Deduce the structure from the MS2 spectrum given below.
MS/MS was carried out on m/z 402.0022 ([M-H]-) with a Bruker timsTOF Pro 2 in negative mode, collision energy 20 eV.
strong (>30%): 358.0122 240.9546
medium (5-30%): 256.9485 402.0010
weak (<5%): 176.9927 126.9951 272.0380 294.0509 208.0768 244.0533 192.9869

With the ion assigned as [M-H]-, the free molecule has mass 402.0022 + 1.0073 = 403.0095.
224 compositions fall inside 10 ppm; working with C16H12ClF2NO5S (+0.5 ppm; RDBE 10).
MS2 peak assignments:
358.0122 C15H11ClF2NO3S-, loss of carbon dioxide (CO2)
240.9546 C7H4ClF2O3S-, loss of C9H7NO2
176.9927 C7H4ClF2O-, loss of C9H7NO4S
Structure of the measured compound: 1-[3-chloro-4-(difluoromethoxy)benzenesulfonyl]-2,3-dihydro-1H-indole-7-carboxylic acid, C16H12ClF2NO5S, O=C(O)c1cccc2c1N(S(=O)(=O)c1ccc(OC(F)F)c(Cl)c1)CC2.
